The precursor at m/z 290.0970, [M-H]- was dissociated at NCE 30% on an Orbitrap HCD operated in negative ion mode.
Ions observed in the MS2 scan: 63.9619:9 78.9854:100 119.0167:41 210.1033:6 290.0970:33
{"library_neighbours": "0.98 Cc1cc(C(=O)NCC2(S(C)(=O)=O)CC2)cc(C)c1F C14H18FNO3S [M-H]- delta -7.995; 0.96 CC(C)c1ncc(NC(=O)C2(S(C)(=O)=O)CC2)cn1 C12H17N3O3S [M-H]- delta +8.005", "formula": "C14H17N3O2S", "fragments": "119.0167 C4H7O2S-; 78.9854 CH3O2S-; 63.9619 O2S-", "groups": "sulfone, benzene ring, pyrimidine", "smiles": "Cc1ccc2ncnc(NCC3(S(C)(=O)=O)CC3)c2c1"}
